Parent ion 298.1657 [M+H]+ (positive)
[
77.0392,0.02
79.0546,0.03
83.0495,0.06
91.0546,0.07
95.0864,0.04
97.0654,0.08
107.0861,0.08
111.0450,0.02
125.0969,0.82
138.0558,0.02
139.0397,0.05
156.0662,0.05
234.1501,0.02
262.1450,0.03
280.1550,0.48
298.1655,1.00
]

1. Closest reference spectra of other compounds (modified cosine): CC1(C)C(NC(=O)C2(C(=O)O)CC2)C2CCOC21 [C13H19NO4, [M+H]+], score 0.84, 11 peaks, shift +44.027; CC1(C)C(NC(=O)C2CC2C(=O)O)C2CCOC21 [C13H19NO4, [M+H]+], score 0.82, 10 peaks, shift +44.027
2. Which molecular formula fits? C15H23NO5
3. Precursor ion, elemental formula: C15H24NO5+
4. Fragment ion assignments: 280.1550 C15H22NO4+; 156.0662 C7H10NO3+; 139.0397 C7H7O3+; 125.0969 C8H13O+; 107.0861 C8H11+; 97.0654 C6H9O+; 91.0546 C7H7+; 83.0495 C5H7O+
5. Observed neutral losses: H2O (water) to 280.1550
6. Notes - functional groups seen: amide, alcohol
7. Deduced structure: CC1(C)C(NC(=O)C2=CC(O)C(O)C(O)C2)C2CCOC21
8. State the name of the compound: (3R,4S,5R)-N-{7,7-dimethyl-2-oxabicyclo[3.2.0]heptan-6-yl}-3,4,5-trihydroxycyclohex-1-ene-1-carboxamide
9. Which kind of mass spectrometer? Bruker timsTOF Pro 2
10. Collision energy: 20/40/60 eV combined
11. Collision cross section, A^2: 175.2
